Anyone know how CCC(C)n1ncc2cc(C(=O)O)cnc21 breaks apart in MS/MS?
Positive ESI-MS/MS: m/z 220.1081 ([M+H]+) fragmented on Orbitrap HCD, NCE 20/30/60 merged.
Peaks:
s (above 30% of base peak) | 164.0455
m (5-30%) | 65.0384, 80.0493, 92.0493, 108.0443, 136.0505, 178.0610, 220.1080
w (below 5%) | 53.0384, 118.0399, 120.0556, 136.0393
